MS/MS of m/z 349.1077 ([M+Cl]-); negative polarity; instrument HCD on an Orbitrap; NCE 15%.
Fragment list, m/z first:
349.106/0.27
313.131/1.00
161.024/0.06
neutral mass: 314.1379
precursor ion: C16H18ClN4O3-
formula: C16H18N4O3
rdbe: 10
groups: amide, benzene ring, pyrazole
smiles: C(=O)(CNC(=O)c1ccccc1)Nc1cnn(C2CCOC2)c1
